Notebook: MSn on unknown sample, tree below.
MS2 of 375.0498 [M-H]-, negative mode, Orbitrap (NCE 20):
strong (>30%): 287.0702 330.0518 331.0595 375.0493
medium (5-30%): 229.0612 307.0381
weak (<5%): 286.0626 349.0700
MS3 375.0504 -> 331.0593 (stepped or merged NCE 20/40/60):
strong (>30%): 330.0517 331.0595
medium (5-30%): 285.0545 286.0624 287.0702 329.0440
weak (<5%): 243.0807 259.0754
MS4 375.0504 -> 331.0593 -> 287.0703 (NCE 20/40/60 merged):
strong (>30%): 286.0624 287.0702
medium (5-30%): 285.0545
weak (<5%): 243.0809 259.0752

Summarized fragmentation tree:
C21H11O7- -(CO2)-> C20H11O5- -(CO2)-> C19H11O3-
Formula	C21H12O7
Class	1-benzopyrans
Smiles	O=C(O)c1ccc2c(c1)C(=O)OC21c2ccc(O)cc2Oc2cc(O)ccc21
Name	5-Carboxyfluorescein
